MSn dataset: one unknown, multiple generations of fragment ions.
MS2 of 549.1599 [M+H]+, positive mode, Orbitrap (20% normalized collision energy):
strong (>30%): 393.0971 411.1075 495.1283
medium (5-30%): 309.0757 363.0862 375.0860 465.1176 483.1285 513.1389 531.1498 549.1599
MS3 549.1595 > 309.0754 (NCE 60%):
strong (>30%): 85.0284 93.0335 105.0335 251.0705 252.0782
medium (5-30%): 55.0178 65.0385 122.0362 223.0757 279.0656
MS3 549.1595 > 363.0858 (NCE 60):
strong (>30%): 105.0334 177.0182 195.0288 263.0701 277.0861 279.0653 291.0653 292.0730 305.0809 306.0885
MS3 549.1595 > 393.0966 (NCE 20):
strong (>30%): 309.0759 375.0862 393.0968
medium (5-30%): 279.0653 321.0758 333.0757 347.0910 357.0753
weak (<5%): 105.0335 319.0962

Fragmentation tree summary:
C26H29O13+ -(C8H16O8)-> C18H13O5+
C26H29O13+ -(C5H14O7)-> C21H15O6+
C26H29O13+ -(C4H12O6)-> C22H17O7+
- Give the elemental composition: C26H28O13
- Elucidated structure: O=c1cc(-c2ccccc2)oc2c(C3OC(CO)C(O)C(O)C3O)c(O)c(C3OCC(O)C(O)C3O)c(O)c12
- Common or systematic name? Chrysin 6-C-arabinoside 8-C-glucoside
